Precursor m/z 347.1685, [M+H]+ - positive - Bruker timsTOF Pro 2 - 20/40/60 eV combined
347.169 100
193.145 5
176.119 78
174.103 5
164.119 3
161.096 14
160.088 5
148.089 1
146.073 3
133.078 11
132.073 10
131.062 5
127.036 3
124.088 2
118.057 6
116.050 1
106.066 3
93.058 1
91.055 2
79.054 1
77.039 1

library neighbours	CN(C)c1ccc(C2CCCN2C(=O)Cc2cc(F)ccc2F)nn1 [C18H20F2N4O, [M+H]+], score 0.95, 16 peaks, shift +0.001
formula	C18H20F2N4O
groups	amide; benzene ring; pyrrolidine; aryl fluoride
smiles	N(C)(C)c1ccc(C2CCCN2C(=O)Cc2ccc(F)cc2F)nn1
